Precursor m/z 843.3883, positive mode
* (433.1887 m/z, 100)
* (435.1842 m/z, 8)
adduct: [2M+Na]+
neutral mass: 410.1988
formula: C19H30N4O4S
precursor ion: C38H60N8NaO8S2+
instrument: Bruker timsTOF Pro 2
collision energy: 60 eV
ccs: 281.4
